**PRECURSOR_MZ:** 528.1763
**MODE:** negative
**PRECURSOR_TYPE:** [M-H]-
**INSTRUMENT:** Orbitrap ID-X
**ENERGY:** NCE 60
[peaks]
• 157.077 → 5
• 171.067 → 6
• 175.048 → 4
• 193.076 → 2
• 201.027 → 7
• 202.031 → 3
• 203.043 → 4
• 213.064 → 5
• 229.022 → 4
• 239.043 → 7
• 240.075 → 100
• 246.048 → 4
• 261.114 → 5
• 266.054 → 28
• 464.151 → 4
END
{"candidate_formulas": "C28H22F3N7O (-0.4 ppm), C19H31ClF3N7O3S (-2.6 ppm), C18H32FN5O10S (-3.4 ppm), C27H27ClF3N5O (-3.9 ppm), C26H30ClFN5O2P (+4.9 ppm); 210 CHNOPSFCl formulas within 5 ppm", "formula": "C28H22F3N7O", "class": "Anilides", "groups": "amide; aniline nitrogen; benzene ring; pyridine; imidazole; pyrimidine; trifluoromethyl", "smiles": "Cc1cn(-c2cc(NC(=O)c3ccc(C)c(Nc4nccc(-c5cccnc5)n4)c3)cc(C(F)(F)F)c2)cn1", "name": "Nilotinib"}
